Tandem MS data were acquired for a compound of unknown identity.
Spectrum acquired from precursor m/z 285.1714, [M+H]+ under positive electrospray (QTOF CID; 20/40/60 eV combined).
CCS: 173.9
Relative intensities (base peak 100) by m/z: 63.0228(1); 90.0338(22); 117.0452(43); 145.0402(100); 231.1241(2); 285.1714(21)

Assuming [M+H]+, subtracting the adduct gives 285.1714 - 1.0073 = 284.1641 Da for the neutral.
17 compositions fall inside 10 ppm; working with C16H20N4O (+1.5 ppm; RDBE 9).
Product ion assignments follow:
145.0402 C8H5N2O+, loss of C8H16N2
117.0452 C7H5N2+, loss of C9H16N2O
Best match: O=C(c1ccc2[nH]ncc2c1)N1CCN(CC2CC2)CC1 [C16H20N4O]
Exact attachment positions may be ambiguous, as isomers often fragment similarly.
